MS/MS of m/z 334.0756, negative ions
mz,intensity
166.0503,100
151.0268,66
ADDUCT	[M-H]-
NEUTRAL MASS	335.0827
FORMULA	C16H17NO5S
PRECURSOR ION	C16H16NO5S-
FRAGMENTS	166.0503 C8H8NO3-, 151.0268 C7H5NO3-
RDBE	9
SMILES	COc1ccc(C(=O)O)cc1NS(=O)(=O)CCc1ccccc1
INSTRUMENT	Orbitrap ID-X
COLLISION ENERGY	30% (normalized)
